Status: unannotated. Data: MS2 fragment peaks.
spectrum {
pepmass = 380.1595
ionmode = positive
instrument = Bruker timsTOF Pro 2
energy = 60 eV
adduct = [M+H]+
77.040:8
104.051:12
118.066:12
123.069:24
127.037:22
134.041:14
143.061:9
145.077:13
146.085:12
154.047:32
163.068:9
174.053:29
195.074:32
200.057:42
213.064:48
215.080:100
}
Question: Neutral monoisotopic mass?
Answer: 379.1508
Question: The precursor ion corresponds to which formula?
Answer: C19H21F3N3O2+
Question: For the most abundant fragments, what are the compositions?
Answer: 215.080 C10H10F3N2+; 213.064 C10H8F3N2+; 200.057 C9H7F3N2+; 174.053 C8H7F3N+
Question: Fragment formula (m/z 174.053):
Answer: C8H7F3N+
Question: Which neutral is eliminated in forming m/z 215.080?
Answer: C9H11NO2
Question: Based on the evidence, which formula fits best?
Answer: C19H20F3N3O2
Question: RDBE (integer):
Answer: 10
Question: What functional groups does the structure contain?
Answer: amide, methoxy, benzene ring, pyrimidine, trifluoromethyl
Question: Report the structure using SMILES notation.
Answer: COc1cccc(C)c1NC(=O)C1CCc2nc(C)nc(C(F)(F)F)c2C1
Question: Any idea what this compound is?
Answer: N-(2-methoxy-6-methylphenyl)-2-methyl-4-(trifluoromethyl)-5,6,7,8-tetrahydroquinazoline-6-carboxamide
